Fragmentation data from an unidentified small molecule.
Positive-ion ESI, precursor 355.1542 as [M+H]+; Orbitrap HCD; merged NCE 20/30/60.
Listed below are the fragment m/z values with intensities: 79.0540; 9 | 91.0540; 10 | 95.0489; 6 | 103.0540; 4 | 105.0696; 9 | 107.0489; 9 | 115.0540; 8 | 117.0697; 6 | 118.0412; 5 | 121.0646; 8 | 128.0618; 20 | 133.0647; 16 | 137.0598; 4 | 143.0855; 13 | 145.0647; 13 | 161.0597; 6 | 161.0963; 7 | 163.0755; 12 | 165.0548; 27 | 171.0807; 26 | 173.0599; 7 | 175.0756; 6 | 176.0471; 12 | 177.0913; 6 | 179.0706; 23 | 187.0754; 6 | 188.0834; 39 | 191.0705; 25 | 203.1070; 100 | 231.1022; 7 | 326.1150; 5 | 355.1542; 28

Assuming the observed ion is [M+H]+, M is 355.1542 - 1.0073 = 354.1469 Da.
Candidate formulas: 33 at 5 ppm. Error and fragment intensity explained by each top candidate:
C21H22O5 +0.6 ppm, 100%
C19H24F2O2S +1.2 ppm, 100%
C18H23FO6 -2.7 ppm, 100%
Coverage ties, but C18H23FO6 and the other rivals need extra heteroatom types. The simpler C21H22O5 is right (+0.6 ppm; RDBE 11).
Here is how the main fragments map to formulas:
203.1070 C13H15O2+, loss of C8H8O3
191.0705 C11H11O3+, loss of C10H12O2
188.0834 C12H12O2+, loss of C9H11O3
171.0807 C12H11O+, loss of C9H12O4
165.0548 C9H9O3+, loss of C12H14O2
Substructures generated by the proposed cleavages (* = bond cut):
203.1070 *C1Oc2c(OC)cc(C=CC)cc2C1C
191.0705 *C(C)C(*)c1cc(OC)c2c(c1)OCO2
171.0807 *c1cc(C=CC)cc2c1OC(*)C2C
165.0548 *C(*)c1cc(OC)c2c(c1)OCO2
Note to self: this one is CC=Cc1cc(OC)c2c(c1)C(C)C(c1cc(OC)c3c(c1)OCO3)O2, C21H22O5.
The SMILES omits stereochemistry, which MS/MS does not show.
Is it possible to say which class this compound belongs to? Phenylpropanoids and polyketides > 2-arylbenzofuran flavonoids
